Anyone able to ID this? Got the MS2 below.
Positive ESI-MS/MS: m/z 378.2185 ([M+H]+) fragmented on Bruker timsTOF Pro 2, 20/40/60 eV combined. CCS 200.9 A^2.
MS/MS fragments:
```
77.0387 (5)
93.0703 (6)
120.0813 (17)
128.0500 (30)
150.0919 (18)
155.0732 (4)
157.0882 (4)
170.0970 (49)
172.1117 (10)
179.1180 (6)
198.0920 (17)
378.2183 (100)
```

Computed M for [M+H]+: 378.2185 - 1.0073 = 377.2112
Elemental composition C23H27N3O2 (+2.4 ppm, RDBE 12), picked from 43 formulas within 10 ppm.
Sub-formulas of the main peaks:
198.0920 C13H12NO+, loss of C10H16N2O
179.1180 C10H15N2O+, loss of C13H13NO
172.1117 C12H14N+, loss of C11H14N2O2
170.0970 C12H12N+, loss of C11H16N2O2
157.0882 C11H11N+, loss of C12H17N2O2
150.0919 C9H12NO+, loss of C14H16N2O
128.0500 C9H6N+, loss of C14H22N2O2
120.0813 C8H10N+, loss of C15H18N2O2
77.0387 C6H5+, loss of C17H23N3O2; phenyl
Structural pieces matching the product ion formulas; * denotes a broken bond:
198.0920 *C(=O)c1cc(C(C)C)nc2ccccc12
179.1180 *N(C)Cc1ncc(C)c(OC)c1C
172.1117 *c1cc(C(C)C)nc2ccccc12
170.0970 *c1cc(C(C)C)nc2ccccc12
ID: COc1c(C)cnc(CN(C)C(=O)c2cc(C(C)C)nc3ccccc23)c1C  FORMULA: C23H27N3O2
